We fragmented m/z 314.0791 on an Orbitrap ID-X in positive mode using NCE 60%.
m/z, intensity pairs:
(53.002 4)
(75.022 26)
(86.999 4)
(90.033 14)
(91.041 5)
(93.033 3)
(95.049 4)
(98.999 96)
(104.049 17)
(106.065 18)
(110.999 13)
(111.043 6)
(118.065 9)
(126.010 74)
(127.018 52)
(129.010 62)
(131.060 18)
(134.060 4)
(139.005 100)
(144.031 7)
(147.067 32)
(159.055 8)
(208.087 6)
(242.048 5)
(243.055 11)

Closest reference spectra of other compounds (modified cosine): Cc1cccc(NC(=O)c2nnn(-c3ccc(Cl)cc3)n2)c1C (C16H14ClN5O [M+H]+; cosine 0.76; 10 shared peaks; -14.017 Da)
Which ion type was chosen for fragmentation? [M+H]+
Candidate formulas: C9H13F2N3O7 (-1.1 ppm), C12H12FN3O6 (+2.6 ppm), C9H17Cl2N5O3 (+3.1 ppm), C15H12ClN5O (-3.9 ppm), C15H17ClFNOS (+4.7 ppm); 31 CHNOPSFCl formulas within 5 ppm
Formula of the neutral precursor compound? C15H12ClN5O
Sum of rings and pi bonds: 12
Assigned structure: CN(C(=O)c1nnn(-c2ccc(Cl)cc2)n1)c1ccccc1
